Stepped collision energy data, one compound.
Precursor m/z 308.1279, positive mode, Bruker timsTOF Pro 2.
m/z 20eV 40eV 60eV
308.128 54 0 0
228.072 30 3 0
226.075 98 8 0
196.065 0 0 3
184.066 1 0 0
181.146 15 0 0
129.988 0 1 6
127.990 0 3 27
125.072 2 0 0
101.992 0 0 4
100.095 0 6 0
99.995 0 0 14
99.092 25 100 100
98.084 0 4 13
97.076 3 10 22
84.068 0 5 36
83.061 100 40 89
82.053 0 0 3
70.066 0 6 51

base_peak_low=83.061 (C4H7N2+); base_peak_high=99.092 (C5H11N2+)
- Which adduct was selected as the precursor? [M+H]+
- Can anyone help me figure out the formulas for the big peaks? 226.075 C10H13ClN3O+, 181.146 C9H17N4+, 127.990 C5H3ClNO+, 99.995 C4H3ClN+, 99.092 C5H11N2+, 98.084 C5H10N2+, 97.076 C5H9N2+, 84.068 C4H8N2+
- Which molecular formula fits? C14H18ClN5O
- Annotation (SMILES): CN1CCN(C(=O)c2cc(Cl)c[nH]2)CC1c1nccn1C
